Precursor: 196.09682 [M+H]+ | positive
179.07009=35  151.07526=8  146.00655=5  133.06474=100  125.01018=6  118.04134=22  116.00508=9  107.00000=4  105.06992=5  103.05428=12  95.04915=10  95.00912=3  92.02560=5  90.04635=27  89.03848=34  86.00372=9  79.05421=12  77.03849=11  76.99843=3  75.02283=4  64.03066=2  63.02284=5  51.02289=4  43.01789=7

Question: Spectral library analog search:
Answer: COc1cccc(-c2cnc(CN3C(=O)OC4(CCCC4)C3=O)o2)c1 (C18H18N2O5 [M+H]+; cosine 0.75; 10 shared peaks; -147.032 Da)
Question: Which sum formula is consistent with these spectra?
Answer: C10H13NO3
Question: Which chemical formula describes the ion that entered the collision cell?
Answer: C10H14NO3+
Question: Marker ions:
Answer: 77.03849 = phenyl
Question: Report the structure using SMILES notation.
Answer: COc1ccc(C(C)(N)C(=O)O)cc1
Question: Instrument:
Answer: Orbitrap ID-X, MSn scans merged into one pseudo-MS2
Question: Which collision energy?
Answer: NCE 20/30/40/60 merged
